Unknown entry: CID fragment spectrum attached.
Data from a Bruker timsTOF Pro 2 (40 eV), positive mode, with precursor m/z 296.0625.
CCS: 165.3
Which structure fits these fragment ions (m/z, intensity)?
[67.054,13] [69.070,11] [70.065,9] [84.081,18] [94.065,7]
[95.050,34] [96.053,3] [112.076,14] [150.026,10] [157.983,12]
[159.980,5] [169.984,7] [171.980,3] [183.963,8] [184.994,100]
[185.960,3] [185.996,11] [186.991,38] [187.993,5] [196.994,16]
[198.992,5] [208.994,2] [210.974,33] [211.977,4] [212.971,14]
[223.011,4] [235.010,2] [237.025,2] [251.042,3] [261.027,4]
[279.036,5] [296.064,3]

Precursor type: [M+H]+
Based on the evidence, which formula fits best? C13H14ClN3OS
Q: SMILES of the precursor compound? O=C1CCCC(CNc2nc3cc(Cl)ccc3s2)N1
